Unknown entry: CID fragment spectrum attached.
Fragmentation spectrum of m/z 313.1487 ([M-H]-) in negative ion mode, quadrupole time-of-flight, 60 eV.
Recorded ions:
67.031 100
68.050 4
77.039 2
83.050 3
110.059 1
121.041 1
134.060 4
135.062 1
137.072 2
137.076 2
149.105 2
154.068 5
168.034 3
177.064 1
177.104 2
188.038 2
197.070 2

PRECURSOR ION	C14H19F2N4O2-
FRAGMENTS	154.068 C8H9FNO-; 68.050 C4H6N-; 67.031 C3H3N2-
FORMULA	C14H20F2N4O2
RDBE	6
NAME	(2S)-N-(2,2-difluoroethyl)-1-(1-ethyl-1H-pyrazole-5-carbonyl)piperidine-2-carboxamide
SMILES	CCn1nccc1C(=O)N1CCCCC1C(=O)NCC(F)F
